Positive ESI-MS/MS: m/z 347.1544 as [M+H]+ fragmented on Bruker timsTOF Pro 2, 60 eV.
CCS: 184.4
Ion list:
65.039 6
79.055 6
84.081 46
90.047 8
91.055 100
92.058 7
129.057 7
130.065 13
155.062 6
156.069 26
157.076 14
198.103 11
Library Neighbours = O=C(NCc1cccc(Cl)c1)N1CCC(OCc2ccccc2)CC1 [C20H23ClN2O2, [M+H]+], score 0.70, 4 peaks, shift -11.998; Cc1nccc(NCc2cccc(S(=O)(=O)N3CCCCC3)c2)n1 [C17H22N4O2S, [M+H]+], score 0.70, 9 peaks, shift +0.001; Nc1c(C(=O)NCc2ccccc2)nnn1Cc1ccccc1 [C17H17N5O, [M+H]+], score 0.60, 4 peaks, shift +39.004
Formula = C17H22N4O2S
Precursor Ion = C17H23N4O2S+
Fragments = 198.103 C12H12N3+; 91.055 C7H7+; 90.047 C7H6+; 84.081 C5H10N+; 65.039 C5H5+
Diagnostic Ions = 91.055 = benzyl/tropylium; 84.081 = tetrahydropyridinium (piperidine type)
Name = 6-methyl-N-{[3-(piperidine-1-sulfonyl)phenyl]methyl}pyrazin-2-amine
Smiles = Cc1cncc(NCc2cccc(S(=O)(=O)N3CCCCC3)c2)n1
